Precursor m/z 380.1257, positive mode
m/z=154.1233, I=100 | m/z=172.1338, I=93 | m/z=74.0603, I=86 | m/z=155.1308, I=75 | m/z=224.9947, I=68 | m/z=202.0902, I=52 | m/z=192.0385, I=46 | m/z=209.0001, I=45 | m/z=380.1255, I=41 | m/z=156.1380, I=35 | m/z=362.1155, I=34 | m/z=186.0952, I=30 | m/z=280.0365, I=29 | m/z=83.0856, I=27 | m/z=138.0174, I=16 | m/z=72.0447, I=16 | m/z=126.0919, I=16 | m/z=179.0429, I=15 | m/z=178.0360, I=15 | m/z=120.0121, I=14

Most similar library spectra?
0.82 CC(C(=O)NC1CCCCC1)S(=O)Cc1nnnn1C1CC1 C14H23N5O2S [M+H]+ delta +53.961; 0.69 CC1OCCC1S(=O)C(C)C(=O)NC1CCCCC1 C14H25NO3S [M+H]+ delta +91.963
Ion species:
[M+H]+
Candidate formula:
C15H20F3N3O3S
Major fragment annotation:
224.9947 C6H4F3N2O2S+; 202.0902 C9H16NO2S+; 155.1308 C9H17NO+; 154.1233 C9H16NO+; 74.0603 C3H8NO+
Proposed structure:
n1c(O)cc(C(F)(F)F)nc1CS(=O)C(C)C(=O)NC1CCCCC1
MS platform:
Bruker timsTOF Pro 2
Collision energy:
stepped 20/40/60 eV
Collision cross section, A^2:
180.6
